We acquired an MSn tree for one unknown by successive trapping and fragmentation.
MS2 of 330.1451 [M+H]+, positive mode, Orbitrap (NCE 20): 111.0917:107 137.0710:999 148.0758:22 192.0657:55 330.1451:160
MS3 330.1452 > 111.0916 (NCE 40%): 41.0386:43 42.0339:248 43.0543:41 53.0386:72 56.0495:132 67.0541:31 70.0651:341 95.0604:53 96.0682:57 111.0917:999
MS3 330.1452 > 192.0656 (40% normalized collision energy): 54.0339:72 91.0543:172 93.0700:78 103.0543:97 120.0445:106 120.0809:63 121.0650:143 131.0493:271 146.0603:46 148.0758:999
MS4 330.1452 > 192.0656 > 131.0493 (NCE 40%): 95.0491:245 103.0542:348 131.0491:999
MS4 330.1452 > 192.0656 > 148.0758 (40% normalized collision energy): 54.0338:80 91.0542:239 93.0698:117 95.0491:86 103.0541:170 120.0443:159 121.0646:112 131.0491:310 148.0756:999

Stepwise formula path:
C17H20N3O4+ -(C11H9NO4)-> C6H11N2+
C17H20N3O4+ -(C7H10N2O)-> C10H10NO3+ -(CH3NO2)-> C9H7O+
C17H20N3O4+ -(C7H10N2O)-> C10H10NO3+ -(CO2)-> C9H10NO+
- Neutral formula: C17H19N3O4
- Enter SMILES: C(=O)(c1c(C)nn(C)c1C)N1CCOc2ccccc2C1C(=O)O
